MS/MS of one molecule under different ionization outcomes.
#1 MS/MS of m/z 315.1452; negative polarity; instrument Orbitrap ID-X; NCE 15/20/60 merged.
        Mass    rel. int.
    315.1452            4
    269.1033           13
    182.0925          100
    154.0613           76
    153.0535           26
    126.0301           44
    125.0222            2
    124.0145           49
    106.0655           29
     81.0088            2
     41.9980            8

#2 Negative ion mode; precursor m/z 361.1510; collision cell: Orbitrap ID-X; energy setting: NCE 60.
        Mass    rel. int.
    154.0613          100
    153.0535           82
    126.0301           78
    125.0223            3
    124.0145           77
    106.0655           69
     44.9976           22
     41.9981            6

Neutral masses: 316.1525 from 315.1452 as [M-H]-; 316.1528 from 361.1510 as [M+HCOO]-.
{"formula": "C16H20N4O3", "fragments": "from the [M-H]- precursor, 269.1033 C14H13N4O2-; 182.0925 C8H12N3O2-; 154.0613 C6H8N3O2-; 153.0535 C6H7N3O2-; 106.0655 C7H8N-", "smiles": "O(CC)c1nc(OCC)ncc1NC(=O)Nc1ccccc1C"}
